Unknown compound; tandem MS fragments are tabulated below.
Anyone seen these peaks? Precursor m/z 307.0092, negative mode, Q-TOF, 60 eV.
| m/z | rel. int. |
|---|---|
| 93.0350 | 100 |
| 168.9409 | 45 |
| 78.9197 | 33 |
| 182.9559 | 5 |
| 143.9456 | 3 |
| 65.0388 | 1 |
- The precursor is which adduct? [M-H]-
- Formula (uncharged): C13H13BrN2O2
- Write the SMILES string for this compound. O=C(NCCOc1ccccc1)c1cc(Br)c[nH]1
